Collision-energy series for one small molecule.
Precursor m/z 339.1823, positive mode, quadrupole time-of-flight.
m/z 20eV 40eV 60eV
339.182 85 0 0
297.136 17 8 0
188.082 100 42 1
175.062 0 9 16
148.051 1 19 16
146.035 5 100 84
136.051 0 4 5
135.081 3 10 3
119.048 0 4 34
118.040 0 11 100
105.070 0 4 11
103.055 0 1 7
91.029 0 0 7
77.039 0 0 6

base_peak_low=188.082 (C10H10N3O+); base_peak_high=118.040 (C6H4N3+)
ADDUCT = [M+H]+
FRAGMENTS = 297.136 C16H17N4O2+, 188.082 C10H10N3O+, 175.062 C8H7N4O+, 148.051 C7H6N3O+, 146.035 C7H4N3O+, 135.081 C9H11O+, 119.048 C8H7O+, 118.040 C6H4N3+
FORMULA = C19H22N4O2
SMILES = COc1ccccc1CCNC(=O)c1cnc2c(cnn2C(C)C)c1
NAME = N-[2-(2-methoxyphenyl)ethyl]-1-(propan-2-yl)-1H-pyrazolo[3,4-b]pyridine-5-carboxamide
